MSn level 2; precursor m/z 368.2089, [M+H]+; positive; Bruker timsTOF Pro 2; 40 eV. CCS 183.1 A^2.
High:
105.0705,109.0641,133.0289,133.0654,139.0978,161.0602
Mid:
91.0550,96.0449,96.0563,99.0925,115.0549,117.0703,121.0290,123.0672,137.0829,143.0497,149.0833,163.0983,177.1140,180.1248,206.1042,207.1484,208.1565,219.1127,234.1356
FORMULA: C20H25N5O2
SMILES: C=CCOc1ccccc1C(=O)N1CCC(N(C)Cc2nccc(N)n2)C1
